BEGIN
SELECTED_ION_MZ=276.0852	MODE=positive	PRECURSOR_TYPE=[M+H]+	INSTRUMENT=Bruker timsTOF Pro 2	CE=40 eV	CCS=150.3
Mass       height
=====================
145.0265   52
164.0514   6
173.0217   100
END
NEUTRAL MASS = 275.0769
FORMULA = C12H12F3NO3
RDBE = 6
GROUPS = carboxylic acid; amide; benzene ring; trifluoromethyl
NAME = 3-{N-methyl-1-[2-(trifluoromethyl)phenyl]formamido}propanoic acid
SMILES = CN(CCC(=O)O)C(=O)c1ccccc1C(F)(F)F
